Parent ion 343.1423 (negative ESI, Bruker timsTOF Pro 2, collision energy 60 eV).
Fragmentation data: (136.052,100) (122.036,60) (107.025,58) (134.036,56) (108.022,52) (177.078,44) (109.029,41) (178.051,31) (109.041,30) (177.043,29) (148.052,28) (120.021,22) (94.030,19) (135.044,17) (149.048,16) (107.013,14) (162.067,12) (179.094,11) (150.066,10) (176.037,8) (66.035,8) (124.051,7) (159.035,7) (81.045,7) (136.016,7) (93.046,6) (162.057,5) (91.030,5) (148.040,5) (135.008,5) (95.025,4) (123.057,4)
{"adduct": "[M-H]-", "neutral_mass": "344.1485", "formula": "C17H20N4O4", "rdbe": "10", "groups": "amide, phenol, methoxy, aniline nitrogen, benzene ring, piperazine, pyrimidine", "smiles": "COc1cccc(C(=O)N2CCN(c3cc(O)ncn3)CC2)c1OC"}
